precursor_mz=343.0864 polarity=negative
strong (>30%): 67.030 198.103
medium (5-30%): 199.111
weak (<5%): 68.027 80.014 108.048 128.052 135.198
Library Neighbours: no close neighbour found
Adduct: [M-H]-
Formula: C16H16N4O3S
Groups: aniline nitrogen, sulfonamide, benzene ring, imidazole
Smiles: O=S(=O)(Cc1ccon1)N1CC(n2ccnc2)Cc2ccccc21
Instrument: Bruker timsTOF Pro 2
Collision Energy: 40 eV
Ccs: 171.9
